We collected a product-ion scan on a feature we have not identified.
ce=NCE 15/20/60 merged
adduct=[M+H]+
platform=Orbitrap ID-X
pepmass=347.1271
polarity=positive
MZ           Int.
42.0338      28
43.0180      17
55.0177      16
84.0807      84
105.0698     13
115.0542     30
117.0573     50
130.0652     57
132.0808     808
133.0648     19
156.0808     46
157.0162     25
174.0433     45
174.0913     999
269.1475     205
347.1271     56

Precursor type [M+H]+; M(neutral) = 347.1271 - 1.0073 = 346.1198 Da.
Of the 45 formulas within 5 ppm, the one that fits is C17H19ClN4O2 (+0.5 ppm, RDBE 10).
Major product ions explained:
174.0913 C11H12NO+, loss of C6H8ClN3O
132.0808 C9H10N+, loss of C8H10ClN3O2
130.0652 C9H8N+, loss of C8H12ClN3O2
117.0573 C8H7N+, loss of C9H13ClN3O2
84.0807 C5H10N+, loss of C12H10ClN3O2
Formula C17H19ClN4O2 - structure N(C(=O)CCn1cc(Cl)cn1)C1CCN(C(C)=O)c2ccccc21.
